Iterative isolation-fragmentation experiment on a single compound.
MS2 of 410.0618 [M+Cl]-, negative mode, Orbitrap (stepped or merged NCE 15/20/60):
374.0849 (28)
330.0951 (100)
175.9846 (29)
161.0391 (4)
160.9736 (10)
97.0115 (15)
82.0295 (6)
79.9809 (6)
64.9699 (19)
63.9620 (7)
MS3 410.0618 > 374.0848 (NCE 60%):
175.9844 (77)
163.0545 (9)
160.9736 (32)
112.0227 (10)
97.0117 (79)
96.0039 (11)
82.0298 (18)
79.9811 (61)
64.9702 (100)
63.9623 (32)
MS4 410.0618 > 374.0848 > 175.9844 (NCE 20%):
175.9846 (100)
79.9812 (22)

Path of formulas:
C14H21ClN3O5S2- -(ClH)-> C14H20N3O5S2- -(C9H14N2O3)-> C5H6NO2S2-
Formula: C14H21N3O5S2
Smiles: CCNC(=O)CN1CCN(S(=O)(=O)c2cc(C(=O)O)sc2C)CC1
